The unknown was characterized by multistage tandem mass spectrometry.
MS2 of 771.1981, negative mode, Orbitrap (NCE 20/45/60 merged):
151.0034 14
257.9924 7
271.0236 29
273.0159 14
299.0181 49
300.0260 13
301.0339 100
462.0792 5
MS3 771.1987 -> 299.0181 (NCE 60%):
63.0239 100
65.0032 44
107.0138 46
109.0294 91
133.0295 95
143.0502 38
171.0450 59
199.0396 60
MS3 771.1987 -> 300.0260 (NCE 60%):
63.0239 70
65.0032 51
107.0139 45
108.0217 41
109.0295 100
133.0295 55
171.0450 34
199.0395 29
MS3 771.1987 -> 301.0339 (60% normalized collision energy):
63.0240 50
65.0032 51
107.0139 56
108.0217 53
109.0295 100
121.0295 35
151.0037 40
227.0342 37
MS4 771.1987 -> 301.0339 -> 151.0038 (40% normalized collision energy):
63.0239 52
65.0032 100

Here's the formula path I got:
C33H39O21- -(C18H32O14)-> C15H7O7-
C33H39O21- -(C18H31O14)-> C15H8O7-
C33H39O21- -(C18H30O14)-> C15H9O7-
- Which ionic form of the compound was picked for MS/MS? [M-H]-
- Deduce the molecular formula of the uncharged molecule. C33H40O21
- What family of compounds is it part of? Phenylpropanoids and polyketides > Flavonoids > Flavonoid glycosides
- What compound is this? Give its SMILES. CC1OC(Oc2c(-c3ccc(O)c(O)c3)oc3cc(OC4OC(CO)C(O)C(O)C4O)cc(O)c3c2=O)C(O)C(O)C1OC1OC(CO)C(O)C(O)C1O
